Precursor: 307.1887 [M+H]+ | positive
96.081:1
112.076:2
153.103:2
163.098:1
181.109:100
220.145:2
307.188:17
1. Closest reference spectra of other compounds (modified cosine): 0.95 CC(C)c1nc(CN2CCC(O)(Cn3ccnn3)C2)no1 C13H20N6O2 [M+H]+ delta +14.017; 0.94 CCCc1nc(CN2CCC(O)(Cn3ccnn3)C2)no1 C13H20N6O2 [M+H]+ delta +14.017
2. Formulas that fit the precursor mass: C19H27FS (-1.1 ppm), C14H22N6O2 (+3.3 ppm), C19H24F2O (+6.2 ppm); 20 CHNOPSFCl formulas within 10 ppm
3. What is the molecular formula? C14H22N6O2
4. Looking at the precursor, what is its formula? C14H23N6O2+
5. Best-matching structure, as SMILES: CC(C)(C)c1nc(CN2CCC(O)(Cn3ccnn3)C2)no1
6. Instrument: Bruker timsTOF Pro 2
7. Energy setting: 20 eV
8. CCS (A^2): 173.6
